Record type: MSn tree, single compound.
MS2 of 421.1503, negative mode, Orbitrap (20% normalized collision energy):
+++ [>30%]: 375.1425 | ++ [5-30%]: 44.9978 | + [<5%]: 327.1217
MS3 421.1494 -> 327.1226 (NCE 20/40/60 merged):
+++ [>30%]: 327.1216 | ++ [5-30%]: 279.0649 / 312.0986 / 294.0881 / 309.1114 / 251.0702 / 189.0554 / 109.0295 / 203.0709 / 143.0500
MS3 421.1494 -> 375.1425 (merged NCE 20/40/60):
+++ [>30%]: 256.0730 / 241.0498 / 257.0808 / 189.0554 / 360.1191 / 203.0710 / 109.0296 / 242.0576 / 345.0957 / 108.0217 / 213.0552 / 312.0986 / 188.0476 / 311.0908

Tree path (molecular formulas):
C21H25O9- -(C2H6O4)-> C19H19O5-
C21H25O9- -(CH2O2)-> C20H23O7-
{"adduct": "[M+HCOO]-", "formula": "C20H24O7", "smiles": "COc1cc(C2c3cc(O)c(OC)cc3CC(O)(CO)C2CO)ccc1O", "name": "Cycloolivil", "reported_from": "Cerbera manghas, Olea capensis and 11 more"}
